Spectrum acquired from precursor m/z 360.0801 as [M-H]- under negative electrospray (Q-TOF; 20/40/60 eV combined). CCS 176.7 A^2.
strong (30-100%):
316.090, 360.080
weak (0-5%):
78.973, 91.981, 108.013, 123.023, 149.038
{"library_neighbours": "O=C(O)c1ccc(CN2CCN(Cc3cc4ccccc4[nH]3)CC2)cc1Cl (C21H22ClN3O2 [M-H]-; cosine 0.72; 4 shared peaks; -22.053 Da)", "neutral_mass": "361.0863", "candidate_formulas": "C17H13F2N3O4 (-0.1 ppm), C13H18ClFN5O2P (+0.9 ppm), C14H20ClN3O4S (+3.0 ppm), C12H19ClF3N3O2S (+9.7 ppm); 114 CHNOPSFCl formulas within 10 ppm", "formula": "C14H20ClN3O4S", "fragments": "316.090 C13H19ClN3O2S-, 123.023 C2H7N2O2S-, 108.013 C2H6NO2S-", "neutral_losses": "CO2 (carbon dioxide) to 316.090", "smiles": "CN(C)S(=O)(=O)N1CCN(Cc2c(Cl)cccc2C(=O)O)CC1"}
